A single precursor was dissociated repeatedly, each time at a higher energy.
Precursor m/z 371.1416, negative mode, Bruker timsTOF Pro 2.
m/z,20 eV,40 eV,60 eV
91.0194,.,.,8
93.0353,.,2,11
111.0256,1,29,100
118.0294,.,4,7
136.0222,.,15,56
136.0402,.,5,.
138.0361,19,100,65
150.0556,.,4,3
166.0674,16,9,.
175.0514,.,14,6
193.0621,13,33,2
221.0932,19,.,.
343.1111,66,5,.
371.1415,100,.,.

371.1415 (C20H20FN2O4-) dominates at low energy and 111.0256 (C6H4FO-) at high energy.
adduct	[M-H]-
fragments	343.1111 C18H16FN2O4-, 221.0932 C11H13N2O3-, 193.0621 C9H9N2O3-, 175.0514 C9H7N2O2-, 166.0674 C9H9FNO-, 138.0361 C7H5FNO-, 136.0222 C7H3FNO-, 111.0256 C6H4FO-
formula	C20H21FN2O4
smiles	CCOc1ccccc1C(=O)NCC(=O)NC1CCOc2c(F)cccc21
